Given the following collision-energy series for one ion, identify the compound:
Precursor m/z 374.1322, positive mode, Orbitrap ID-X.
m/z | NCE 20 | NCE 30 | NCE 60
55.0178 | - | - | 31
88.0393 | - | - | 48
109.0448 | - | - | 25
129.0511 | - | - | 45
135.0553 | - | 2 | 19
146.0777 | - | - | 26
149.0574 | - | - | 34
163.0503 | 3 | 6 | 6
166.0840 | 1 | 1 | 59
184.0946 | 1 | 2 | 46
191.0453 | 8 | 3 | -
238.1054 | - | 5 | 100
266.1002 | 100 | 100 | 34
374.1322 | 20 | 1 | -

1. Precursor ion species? [M+H]+
2. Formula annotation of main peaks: 238.1054 C10H15F3NO2+, 184.0946 C7H13F3NO+, 166.0840 C7H11F3N+, 149.0574 C7H8F3+, 146.0777 C7H10F2N+, 135.0553 C7H7N2O+, 129.0511 C7H7F2+, 55.0178 C3H3O+
3. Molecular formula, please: C16H18F3N3O4
4. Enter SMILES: O=C(CCc1nc(-c2ccoc2)no1)N1CCCC(O)(C(F)(F)F)CC1
